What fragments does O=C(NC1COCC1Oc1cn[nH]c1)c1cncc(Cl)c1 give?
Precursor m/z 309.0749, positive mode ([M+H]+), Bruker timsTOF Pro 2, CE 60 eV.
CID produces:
{152.026   0.05, 140.027   0.05, 139.990   0.15 "C6H3ClNO+", 139.006   0.02 "C6H4ClN2+", 126.012   0.03, 117.058   0.02, 111.995   1.00 "C5H3ClN+", 107.061   0.03 "C6H7N2+", 104.050   0.02, 97.040   0.03 "C4H5N2O+", 85.039   0.04 "C3H5N2O+", 84.984   0.05, 80.050   0.05 "C5H6N+", 78.034   0.12 "C5H4N+", 76.018   0.38 "C5H2N+", 75.010   0.04 "C5HN+"}
CCS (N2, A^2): 172.2
